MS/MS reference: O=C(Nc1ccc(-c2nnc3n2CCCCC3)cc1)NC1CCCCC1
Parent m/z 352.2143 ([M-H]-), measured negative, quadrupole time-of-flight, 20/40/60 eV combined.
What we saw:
117.0462 ... 30, 118.0666 ... 2, 199.1243 ... 6, 227.1309 ... 100, 352.2161 ... 19
